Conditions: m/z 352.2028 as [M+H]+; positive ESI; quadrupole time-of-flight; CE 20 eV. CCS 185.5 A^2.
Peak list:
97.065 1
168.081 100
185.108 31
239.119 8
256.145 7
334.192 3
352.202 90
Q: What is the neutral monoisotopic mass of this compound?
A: 351.1947
Q: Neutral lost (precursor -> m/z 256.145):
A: C6H8O
Q: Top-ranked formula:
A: C21H25N3O2
Q: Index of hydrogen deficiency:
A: 11
Q: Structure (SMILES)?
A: O=C(CCNC(=O)C1CCCC1)NC(c1ccccc1)c1ccccn1
